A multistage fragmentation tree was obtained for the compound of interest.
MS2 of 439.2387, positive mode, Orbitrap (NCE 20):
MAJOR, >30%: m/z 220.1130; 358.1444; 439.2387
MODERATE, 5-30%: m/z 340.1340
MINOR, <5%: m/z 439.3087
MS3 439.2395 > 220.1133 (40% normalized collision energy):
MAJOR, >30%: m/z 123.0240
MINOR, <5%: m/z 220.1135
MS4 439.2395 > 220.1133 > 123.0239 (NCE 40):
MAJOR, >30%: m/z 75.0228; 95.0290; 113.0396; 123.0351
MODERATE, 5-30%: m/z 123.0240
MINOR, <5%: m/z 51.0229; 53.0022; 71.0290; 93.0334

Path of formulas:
C26H32FN2O3+ -(C13H17NO2)-> C13H15FNO+ -(C6H11N)-> C7H4FO+
{"adduct": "[M+H]+", "formula": "C26H31FN2O3", "smiles": "CC1CCN(C(=O)c2ccc(OCC3CCCN(C(=O)c4ccccc4F)C3)cc2)CC1", "name": "1-(2-FLUOROBENZOYL)-3-{[4-(4-METHYLPIPERIDINE-1-CARBONYL)PHENOXY]METHYL}PIPERIDINE"}
